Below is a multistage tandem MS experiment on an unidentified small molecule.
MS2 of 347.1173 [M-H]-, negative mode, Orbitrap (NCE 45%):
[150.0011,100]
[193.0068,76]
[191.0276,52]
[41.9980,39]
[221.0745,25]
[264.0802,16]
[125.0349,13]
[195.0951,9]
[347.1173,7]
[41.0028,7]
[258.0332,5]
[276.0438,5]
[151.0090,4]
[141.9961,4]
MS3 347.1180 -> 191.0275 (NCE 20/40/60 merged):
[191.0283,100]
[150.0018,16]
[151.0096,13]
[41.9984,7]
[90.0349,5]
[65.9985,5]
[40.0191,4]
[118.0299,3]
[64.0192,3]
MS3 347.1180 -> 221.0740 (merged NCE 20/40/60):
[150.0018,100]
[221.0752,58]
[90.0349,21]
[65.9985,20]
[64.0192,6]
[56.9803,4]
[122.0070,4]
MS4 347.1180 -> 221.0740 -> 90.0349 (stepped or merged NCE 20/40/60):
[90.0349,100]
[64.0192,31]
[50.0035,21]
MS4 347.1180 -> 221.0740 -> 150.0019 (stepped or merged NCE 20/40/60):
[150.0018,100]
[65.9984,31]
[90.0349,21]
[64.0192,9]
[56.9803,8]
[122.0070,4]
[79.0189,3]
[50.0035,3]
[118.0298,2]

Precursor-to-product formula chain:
C16H19N4O3S- -(C7H12N2O2)-> C9H7N2OS-
C16H19N4O3S- -(C5H6N2O2)-> C11H13N2OS- -(C4H9N)-> C7H4NOS-
formula	C16H20N4O3S
smiles	Cc1cc(C(=O)Nc2sc3c(c2C(N)=O)CCN(C(C)C)C3)no1
